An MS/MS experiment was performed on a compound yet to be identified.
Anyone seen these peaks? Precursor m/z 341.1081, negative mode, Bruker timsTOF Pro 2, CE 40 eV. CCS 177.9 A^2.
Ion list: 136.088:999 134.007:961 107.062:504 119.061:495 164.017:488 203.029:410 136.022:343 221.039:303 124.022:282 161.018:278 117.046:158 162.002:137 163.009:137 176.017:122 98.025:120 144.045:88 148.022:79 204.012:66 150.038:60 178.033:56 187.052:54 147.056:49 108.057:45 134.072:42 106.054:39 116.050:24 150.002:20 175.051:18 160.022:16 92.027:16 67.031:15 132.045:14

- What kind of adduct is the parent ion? [M-H]-
- Which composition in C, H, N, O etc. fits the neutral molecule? C17H18N4O2S
- Which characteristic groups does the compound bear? amide; lactam; thioether; benzene ring; pyrrolidine; imidazole
- Give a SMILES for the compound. O=C1CSc2ccccc2N1CC(=O)N1CCCC1c1ncc[nH]1
